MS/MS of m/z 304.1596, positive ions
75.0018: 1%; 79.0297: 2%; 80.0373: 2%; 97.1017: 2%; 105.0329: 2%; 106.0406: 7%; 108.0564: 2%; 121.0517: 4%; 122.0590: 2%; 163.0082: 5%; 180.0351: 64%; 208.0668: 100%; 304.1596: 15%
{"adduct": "[M+H]+", "formula": "C15H21N5S", "groups": "thioether", "smiles": "CCn1c(SC2CCC(C)(C)C2)nnc1-c1cnccn1", "name": "2-{5-[(3,3-dimethylcyclopentyl)sulfanyl]-4-ethyl-4H-1,2,4-triazol-3-yl}pyrazine", "instrument": "Bruker timsTOF Pro 2", "collision_energy": "stepped 20/40/60 eV", "ccs": "174.3"}
